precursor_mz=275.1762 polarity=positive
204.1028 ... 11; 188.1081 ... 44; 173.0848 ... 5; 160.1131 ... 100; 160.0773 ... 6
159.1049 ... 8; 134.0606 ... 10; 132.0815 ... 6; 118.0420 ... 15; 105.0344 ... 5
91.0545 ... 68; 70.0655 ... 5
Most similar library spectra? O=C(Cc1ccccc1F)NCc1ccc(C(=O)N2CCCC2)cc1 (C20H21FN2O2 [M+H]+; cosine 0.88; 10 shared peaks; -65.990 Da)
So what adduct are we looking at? [M+H]+
Give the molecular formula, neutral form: C16H22N2O2
Characteristic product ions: 105.0344 = benzoyl; 91.0545 = benzyl/tropylium; 70.0655 = pyrrolinium (proline/pyrrolidine immonium)
Annotated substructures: amide, benzene ring, pyrrolidine
Structure, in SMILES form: CC(C)C(=O)NCc1ccc(C(=O)N2CCCC2)cc1
Instrument: Bruker timsTOF Pro 2
CE: 40 eV
CCS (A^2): 172.7
